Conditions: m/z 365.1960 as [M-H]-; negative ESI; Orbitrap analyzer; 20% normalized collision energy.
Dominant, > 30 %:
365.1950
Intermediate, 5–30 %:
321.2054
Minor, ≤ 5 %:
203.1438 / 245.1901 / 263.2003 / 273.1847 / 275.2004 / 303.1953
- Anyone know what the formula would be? C20H30O6
- What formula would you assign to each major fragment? 321.2054 C19H29O4-, 245.1901 C17H25O-
- Characteristic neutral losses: CO2 (carbon dioxide) to 321.2054
- Compound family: Furanones
- Key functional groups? lactone, alcohol, epoxide
- What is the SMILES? CC1CCC2(C)C(CC(O)C(O)C23CO3)C1(C)CCC1=CC(O)OC1=O
- Name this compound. challenge-230
